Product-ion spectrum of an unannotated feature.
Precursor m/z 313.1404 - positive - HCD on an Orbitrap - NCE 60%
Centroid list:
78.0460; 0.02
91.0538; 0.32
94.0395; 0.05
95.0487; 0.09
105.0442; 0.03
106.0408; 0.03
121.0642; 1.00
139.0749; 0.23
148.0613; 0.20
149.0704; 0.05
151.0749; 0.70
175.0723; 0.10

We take [M+H]+, so the intact neutral weighs 313.1404 - 1.0073 = 312.1331 Da.
Neutral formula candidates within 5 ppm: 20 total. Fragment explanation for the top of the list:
C7H17F5N6O2 -0.6 ppm, 69%
C15H16N6O2 -1.1 ppm, 100%
C17H19F3O2 -1.9 ppm, 88%
C14H20N2O6 +3.2 ppm, 88%
C12H17FN6O3 -4.8 ppm, 100%
Coverage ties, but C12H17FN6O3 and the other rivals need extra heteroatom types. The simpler C15H16N6O2 is right (-1.1 ppm; RDBE 11).
Fragment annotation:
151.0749 C9H11O2+, loss of C6H6N6
148.0613 C6H6N5+, loss of C9H11NO2
139.0749 C8H11O2+, loss of C7H6N6
121.0642 C8H9O+, loss of C7H8N6O; methoxybenzyl
91.0538 C7H7+, loss of C8H10N6O2; benzyl/tropylium
Candidate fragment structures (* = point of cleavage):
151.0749 *Cc1ccc(OC)cc1OC
148.0613 *c1cc(-n2cncn2)ncn1
139.0749 *c1ccc(OC)cc1OC
Identified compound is N-[(2,4-dimethoxyphenyl)methyl]-6-(1H-1,2,4-triazol-1-yl)pyrimidin-4-amine; C15H16N6O2; COc1ccc(CNc2cc(-n3cncn3)ncn2)c(OC)c1
